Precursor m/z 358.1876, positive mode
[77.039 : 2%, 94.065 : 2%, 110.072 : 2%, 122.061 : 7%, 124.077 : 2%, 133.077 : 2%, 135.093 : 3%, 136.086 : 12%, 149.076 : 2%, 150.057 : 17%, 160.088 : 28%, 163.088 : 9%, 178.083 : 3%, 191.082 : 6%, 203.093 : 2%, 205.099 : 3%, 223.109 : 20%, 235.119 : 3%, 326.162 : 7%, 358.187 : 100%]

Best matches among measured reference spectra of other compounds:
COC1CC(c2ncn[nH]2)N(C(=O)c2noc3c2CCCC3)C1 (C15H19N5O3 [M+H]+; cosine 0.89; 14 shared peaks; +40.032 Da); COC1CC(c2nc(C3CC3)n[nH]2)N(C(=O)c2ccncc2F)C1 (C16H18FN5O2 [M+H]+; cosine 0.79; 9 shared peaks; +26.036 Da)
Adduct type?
[M+H]+
Suggest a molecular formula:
C18H23N5O3
Write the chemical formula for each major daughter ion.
326.162 C17H20N5O2+; 223.109 C11H15N2O3+; 191.082 C10H11N2O2+; 163.088 C9H11N2O+; 160.088 C9H10N3+; 150.057 C8H8NO2+; 136.086 C7H10N3+; 122.061 C7H8NO+
Can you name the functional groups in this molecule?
amide, methoxy, pyrrolidine
Enter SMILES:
COC1CC(c2nc(C3CC3)n[nH]2)N(C(=O)c2noc3c2CCCC3)C1
Instrument:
Bruker timsTOF Pro 2
Collision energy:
stepped 20/40/60 eV
Collision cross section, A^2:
189.5
